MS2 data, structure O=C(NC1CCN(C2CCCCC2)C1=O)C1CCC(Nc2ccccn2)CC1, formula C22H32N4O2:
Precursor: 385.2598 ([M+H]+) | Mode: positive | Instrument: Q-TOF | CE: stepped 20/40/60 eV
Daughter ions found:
peak_list = [(78.034, 6, "C5H4N+"), (79.054, 3, "C6H7+"), (81.070, 11, "C6H9+"), (84.044, 3, "C4H6NO+"), (95.061, 38, "C5H7N2+"), (112.112, 14, "C7H14N+"), (121.040, 9, "C6H5N2O+"), (183.150, 19, "C10H19N2O+"), (185.108, 6, "C12H13N2+"), (203.119, 92, "C12H15N2O+"), (367.249, 9, "C22H31N4O+"), (385.260, 100, "C22H33N4O2+")]
